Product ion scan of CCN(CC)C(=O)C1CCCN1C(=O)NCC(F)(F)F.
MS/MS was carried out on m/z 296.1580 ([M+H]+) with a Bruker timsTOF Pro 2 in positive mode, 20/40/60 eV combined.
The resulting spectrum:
{"ms2": {"70.0668": 29,"74.0977": 12,"100.0768": 19,"106.0105": 2,"171.1497": 57,"195.0747": 100,"197.1292": 58,"223.0697": 6}}
CCS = 163.3
